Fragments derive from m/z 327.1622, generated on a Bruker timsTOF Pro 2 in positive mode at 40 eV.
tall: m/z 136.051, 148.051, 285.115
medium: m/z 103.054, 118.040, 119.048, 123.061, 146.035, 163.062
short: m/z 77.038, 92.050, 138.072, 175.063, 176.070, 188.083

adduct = [M+H]+
formula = C18H19FN4O
groups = amide, benzene ring, pyridine, pyrazole, aryl fluoride
smiles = CC(C)n1ncc2cc(C(=O)NCCc3ccc(F)cc3)cnc21
